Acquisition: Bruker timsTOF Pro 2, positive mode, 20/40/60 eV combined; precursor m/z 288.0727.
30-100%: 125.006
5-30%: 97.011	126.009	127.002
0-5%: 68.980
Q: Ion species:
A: [M+H]+
Q: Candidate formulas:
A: C8H14FNO9 (+0.6 ppm), C12H17NO3S2 (+1.5 ppm), C8H16F2N3O2PS (-5.1 ppm); 37 CHNOPSFCl formulas within 10 ppm
Q: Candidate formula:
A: C12H17NO3S2
Q: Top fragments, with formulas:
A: 125.006 C6H5OS+; 97.011 C5H5S+
Q: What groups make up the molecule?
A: amide; sulfone; thiophene
Q: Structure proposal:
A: Cc1cscc1C(=O)N1CCS(=O)(=O)C(C)C1C
